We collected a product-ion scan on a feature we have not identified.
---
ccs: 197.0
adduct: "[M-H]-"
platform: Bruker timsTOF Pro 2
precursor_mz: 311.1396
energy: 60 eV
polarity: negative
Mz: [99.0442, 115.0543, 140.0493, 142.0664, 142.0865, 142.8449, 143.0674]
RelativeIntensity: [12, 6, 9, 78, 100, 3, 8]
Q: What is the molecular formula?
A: C18H20N2O3
Q: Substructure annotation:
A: carboxylic acid; amide; benzene ring; pyrrolidine
Q: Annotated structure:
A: C(=O)(O)C1(C)CN(C(=O)c2c[nH]cc2-c2ccccc2)CC1C
Q: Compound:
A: (3S,4S)-3,4-dimethyl-1-(4-phenyl-1H-pyrrole-3-carbonyl)pyrrolidine-3-carboxylic acid
